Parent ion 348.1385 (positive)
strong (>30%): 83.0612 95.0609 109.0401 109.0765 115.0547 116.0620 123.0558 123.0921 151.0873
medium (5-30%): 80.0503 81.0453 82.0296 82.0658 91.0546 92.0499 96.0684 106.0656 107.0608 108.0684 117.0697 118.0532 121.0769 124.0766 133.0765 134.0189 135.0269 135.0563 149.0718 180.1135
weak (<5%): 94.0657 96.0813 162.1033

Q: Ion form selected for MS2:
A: [M+H]+
Q: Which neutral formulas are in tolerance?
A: C17H21N3O3S (+2.5 ppm), C16H26ClNO3S (-2.8 ppm), C20H17F4N (+4.4 ppm), C13H23ClN5O2P (+9.9 ppm); 73 CHNOPSFCl formulas within 10 ppm
Q: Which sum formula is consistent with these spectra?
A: C17H21N3O3S
Q: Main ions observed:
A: 151.0873 C8H11N2O+, 123.0921 C7H11N2+, 123.0558 C6H7N2O+, 116.0620 C9H8+, 115.0547 C9H7+, 109.0765 C6H9N2+, 109.0401 C5H5N2O+, 83.0612 C4H7N2+
Q: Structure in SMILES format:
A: CC(C)c1nn(C)cc1C(=O)NCC1CS(=O)(=O)c2ccccc21
Q: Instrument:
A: Bruker timsTOF Pro 2
Q: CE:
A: 60 eV
Q: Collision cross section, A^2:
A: 183.1
